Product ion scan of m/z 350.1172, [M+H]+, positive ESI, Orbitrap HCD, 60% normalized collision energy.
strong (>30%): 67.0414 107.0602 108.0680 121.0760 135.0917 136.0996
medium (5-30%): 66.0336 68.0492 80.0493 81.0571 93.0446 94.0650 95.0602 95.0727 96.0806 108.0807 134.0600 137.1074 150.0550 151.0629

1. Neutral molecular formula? C16H19N3O4S
2. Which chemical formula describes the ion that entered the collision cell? C16H20N3O4S+
3. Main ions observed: 151.0629 C8H9NO2+; 150.0550 C8H8NO2+; 136.0996 C8H12N2+; 135.0917 C8H11N2+; 121.0760 C7H9N2+; 108.0680 C6H8N2+; 107.0602 C6H7N2+; 95.0602 C5H7N2+
4. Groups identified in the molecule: carboxylic acid; aniline nitrogen; sulfonamide; benzene ring; pyrazole
5. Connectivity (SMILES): CN(c1ccc(C(=O)O)cc1)S(=O)(=O)c1c2c(nn1C)CCCC2
